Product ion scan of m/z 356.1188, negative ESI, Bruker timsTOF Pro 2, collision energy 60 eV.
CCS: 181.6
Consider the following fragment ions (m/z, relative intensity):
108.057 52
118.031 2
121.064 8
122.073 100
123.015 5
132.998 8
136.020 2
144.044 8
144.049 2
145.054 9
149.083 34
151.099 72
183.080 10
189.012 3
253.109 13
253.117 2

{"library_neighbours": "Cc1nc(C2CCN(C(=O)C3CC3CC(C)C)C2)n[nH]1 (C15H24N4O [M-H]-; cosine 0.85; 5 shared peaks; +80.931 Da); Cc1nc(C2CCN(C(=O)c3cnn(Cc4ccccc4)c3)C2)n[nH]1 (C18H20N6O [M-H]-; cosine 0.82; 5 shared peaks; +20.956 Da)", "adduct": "[M-H]-", "candidate_formulas": "C17H19N5O2S (+0.4 ppm), C12H23NO11 (-2.9 ppm), C13H25ClFN3O3S (-8.0 ppm); 75 CHNOPSFCl formulas within 10 ppm", "formula": "C17H19N5O2S", "fragments": "253.109 C14H13N4O-; 151.099 C7H11N4-; 149.083 C7H9N4-; 144.044 C9H6NO-; 132.998 C7H3NS-; 123.015 C6H5NS-; 122.073 C6H8N3-; 108.057 C5H6N3-", "smiles": "Cc1nc(C2CCN(C(=O)c3ccc4c(c3)NC(=O)C(C)S4)C2)n[nH]1"}
